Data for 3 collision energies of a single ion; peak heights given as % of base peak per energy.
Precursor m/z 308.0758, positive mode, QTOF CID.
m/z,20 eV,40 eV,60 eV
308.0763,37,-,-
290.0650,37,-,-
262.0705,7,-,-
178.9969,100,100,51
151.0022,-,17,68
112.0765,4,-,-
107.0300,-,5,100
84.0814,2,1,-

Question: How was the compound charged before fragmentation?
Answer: [M+H]+
Question: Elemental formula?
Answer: C15H14FNO3S
Question: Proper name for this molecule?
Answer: 1-(5-fluoro-1-benzothiophene-2-carbonyl)piperidine-3-carboxylic acid
Question: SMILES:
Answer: OC(=O)C1CCCN(C(=O)c2cc3cc(F)ccc3s2)C1
